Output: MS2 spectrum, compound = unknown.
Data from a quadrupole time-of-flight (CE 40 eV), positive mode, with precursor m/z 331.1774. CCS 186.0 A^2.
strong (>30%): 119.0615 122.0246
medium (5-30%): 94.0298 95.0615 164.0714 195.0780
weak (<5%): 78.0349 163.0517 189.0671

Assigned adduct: [M+H]+. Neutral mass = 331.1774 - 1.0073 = 330.1701 Da.
Q: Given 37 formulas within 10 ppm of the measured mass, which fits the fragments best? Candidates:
C14H23FN4O4 -0.6 ppm, 100%
C10H22N10OS +0.7 ppm, 100%
C17H22N4O3 +2.8 ppm, 100%
Coverage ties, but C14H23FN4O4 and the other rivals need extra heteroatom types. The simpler C17H22N4O3 is right (+2.8 ppm; RDBE 9).
Taking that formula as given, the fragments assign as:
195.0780 C9H11N2O3+, loss of C8H12N2
164.0714 C9H10NO2+, loss of C8H13N3O
163.0517 C8H7N2O2+, loss of C9H16N2O
122.0246 C6H4NO2+, loss of C11H19N3O
119.0615 C7H7N2+, loss of C10H16N2O3
95.0615 C5H7N2+, loss of C12H16N2O3
94.0298 C5H4NO+, loss of C12H19N3O2
Pieces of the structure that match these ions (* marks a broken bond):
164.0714 *C(=O)c1ccnc(OC(C)C)c1
122.0246 *Oc1cc(C(*)=O)ccn1
95.0615 *CC(*)c1ncc[nH]1
94.0298 *Oc1cc(*)ccn1
The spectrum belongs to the C17H22N4O3 compound C1(c2ncc[nH]2)CC(OC)CN1C(=O)c1ccnc(OC(C)C)c1.
